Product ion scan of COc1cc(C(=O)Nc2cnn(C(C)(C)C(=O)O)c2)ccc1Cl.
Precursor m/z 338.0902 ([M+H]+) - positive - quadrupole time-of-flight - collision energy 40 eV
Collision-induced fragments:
dominant (30-100%): [169.0058 [C8H6ClO2+]]
intermediate (5-30%): [141.0107 [C7H6ClO+], 252.0543 [C11H11ClN3O2+], 292.0853 [C14H15ClN3O2+]]
minor (0-5%): [77.0393 [C6H5+]]
CCS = 186.2
